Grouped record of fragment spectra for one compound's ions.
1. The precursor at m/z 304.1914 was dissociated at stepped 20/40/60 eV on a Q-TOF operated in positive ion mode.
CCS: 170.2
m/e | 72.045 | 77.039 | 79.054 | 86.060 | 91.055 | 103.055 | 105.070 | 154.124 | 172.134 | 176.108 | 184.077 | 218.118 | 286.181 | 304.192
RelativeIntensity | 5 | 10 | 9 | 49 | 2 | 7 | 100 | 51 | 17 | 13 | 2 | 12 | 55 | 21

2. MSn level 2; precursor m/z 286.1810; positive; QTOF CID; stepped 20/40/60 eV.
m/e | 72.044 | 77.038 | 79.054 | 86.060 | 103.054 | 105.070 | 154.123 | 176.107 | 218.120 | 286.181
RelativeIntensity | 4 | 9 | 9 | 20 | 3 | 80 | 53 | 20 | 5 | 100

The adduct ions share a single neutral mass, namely 303.1841 from 304.1914 as [M+H]+; 303.1843 from 286.1810 as [M+H-H2O]+.
- Neutral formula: C18H25NO3
- Major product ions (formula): from the [M+H]+ precursor, 286.181 C18H24NO2+, 172.134 C9H18NO2+, 154.124 C9H16NO+, 105.070 C8H9+, 86.060 C4H8NO+
- Molecular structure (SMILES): Cc1ccccc1CC(=O)N1CCOCC1C1CCCC1O
